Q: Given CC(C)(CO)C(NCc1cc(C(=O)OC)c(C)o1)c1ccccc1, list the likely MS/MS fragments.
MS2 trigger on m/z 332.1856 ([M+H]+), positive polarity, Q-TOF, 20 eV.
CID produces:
<peaks>
mz:105.070 int:6 (C8H9+)
mz:121.029 int:6 (C7H5O2+)
mz:153.056 int:100 (C8H9O3+)
mz:163.112 int:4 (C11H15O+)
mz:170.082 int:4 (C8H12NO3+)
mz:180.139 int:7 (C11H18NO+)
mz:332.186 int:3 (C19H26NO4+)
</peaks>
